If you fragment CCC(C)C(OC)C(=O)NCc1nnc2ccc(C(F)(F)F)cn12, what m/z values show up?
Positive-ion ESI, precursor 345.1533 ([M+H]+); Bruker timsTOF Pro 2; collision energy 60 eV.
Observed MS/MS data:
strong (>30%): 141.026 146.022 161.033 188.044 [C7H5F3N3+] 200.044 [C8H5F3N3+]
medium (5-30%): 69.070 [C5H9+] 101.096 [C6H13O+] 114.016 126.015 152.031 163.048 172.038 243.049 [C9H6F3N4O+]
weak (<5%): 89.020 135.029 273.060 [C10H8F3N4O2+]
Ion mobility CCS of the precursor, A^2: 176.9
